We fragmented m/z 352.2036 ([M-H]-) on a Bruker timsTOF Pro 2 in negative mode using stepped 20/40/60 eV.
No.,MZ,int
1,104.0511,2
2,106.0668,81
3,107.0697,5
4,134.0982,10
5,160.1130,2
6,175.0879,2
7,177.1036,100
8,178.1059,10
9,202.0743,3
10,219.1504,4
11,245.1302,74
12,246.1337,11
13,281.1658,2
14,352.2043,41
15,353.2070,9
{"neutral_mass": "353.2103", "candidate_formulas": "C14H27N9S (-0.4 ppm), C21H27N3O2 (+1.6 ppm), C15H29F2N3O4 (-4.9 ppm), C10H27N9O5 (-7.5 ppm), C19H26F3N3 (+8.5 ppm); 33 CHNOPSFCl formulas within 10 ppm", "formula": "C21H27N3O2", "fragments": "245.1302 C14H17N2O2-, 219.1504 C13H19N2O-, 177.1036 C10H13N2O-, 134.0982 C9H12N-, 106.0668 C7H8N-", "smiles": "Cc1ccc(NC(=O)CN(C)C(=O)CNc2ccccc2C(C)C)cc1"}
